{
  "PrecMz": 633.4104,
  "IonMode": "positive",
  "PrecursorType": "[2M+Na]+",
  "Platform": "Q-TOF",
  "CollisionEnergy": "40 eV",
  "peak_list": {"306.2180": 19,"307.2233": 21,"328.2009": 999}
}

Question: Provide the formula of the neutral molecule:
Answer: C17H27N3O2
